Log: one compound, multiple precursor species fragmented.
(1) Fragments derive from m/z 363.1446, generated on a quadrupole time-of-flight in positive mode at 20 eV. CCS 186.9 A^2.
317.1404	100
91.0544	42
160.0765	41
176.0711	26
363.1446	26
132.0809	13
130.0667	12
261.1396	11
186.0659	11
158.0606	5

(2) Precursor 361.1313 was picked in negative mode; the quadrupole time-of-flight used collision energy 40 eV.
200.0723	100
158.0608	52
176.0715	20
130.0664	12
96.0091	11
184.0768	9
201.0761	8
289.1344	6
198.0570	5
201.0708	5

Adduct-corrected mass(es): 362.1373 from 363.1446 as [M+H]+; 362.1386 from 361.1313 as [M-H]-.
formula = C20H18N4O3
fragments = from the [M+H]+ precursor, 317.1404 C19H17N4O+, 176.0711 C10H10NO2+, 160.0765 C10H10NO+, 132.0809 C9H10N+, 91.0544 C7H7+
smiles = O=C(O)C1Cc2ccccc2CN1C(=O)c1cn(Cc2ccccc2)nn1
